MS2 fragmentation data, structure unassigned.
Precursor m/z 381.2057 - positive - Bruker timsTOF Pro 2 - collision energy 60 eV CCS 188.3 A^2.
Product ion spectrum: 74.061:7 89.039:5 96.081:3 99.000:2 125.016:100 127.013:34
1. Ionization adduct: [M+H]+
2. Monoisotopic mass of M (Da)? 380.1979
3. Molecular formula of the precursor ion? C19H30ClN4O2+
4. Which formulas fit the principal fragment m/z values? 125.016 C7H6Cl+, 89.039 C7H5+, 74.061 C3H8NO+
5. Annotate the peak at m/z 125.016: C7H6Cl+
6. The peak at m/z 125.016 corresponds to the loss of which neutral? C12H24N4O2
7. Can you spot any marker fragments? 125.016 = chlorobenzyl
8. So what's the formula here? C19H29ClN4O2
9. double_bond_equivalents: 7
10. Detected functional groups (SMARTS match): amide; tertiary amine; urea; benzene ring; piperidine; aryl chloride
11. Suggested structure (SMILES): CNC(=O)CCN(C)C(=O)NCC1CCN(Cc2ccccc2Cl)CC1
